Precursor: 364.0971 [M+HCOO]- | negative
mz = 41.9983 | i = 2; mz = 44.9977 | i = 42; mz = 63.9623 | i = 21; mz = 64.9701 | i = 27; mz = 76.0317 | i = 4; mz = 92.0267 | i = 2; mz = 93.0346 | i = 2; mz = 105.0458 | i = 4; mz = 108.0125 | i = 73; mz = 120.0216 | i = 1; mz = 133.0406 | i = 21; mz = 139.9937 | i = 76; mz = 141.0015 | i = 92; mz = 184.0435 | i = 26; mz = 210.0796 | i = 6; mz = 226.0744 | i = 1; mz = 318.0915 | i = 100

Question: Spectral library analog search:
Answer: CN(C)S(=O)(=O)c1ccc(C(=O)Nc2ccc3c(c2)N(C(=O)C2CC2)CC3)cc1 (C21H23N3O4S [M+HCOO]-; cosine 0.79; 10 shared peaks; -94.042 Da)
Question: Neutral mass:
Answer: 319.0991
Question: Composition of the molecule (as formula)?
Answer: C15H17N3O3S
Question: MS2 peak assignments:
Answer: 318.0915 C15H16N3O3S-, 184.0435 C8H10NO2S-, 141.0015 C6H5O2S-, 139.9937 C6H4O2S-, 133.0406 C7H5N2O-, 108.0125 C2H6NO2S-, 64.9701 HO2S-, 63.9623 O2S-
Question: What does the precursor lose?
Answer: CH2O2 (formic acid from the adduct) to 318.0915
Question: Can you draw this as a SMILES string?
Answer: CN(C)S(=O)(=O)c1ccc(C(=O)NCc2ccccn2)cc1
Question: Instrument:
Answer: Orbitrap ID-X, MSn scans merged into one pseudo-MS2
Question: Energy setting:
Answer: merged NCE 15/20/40/60
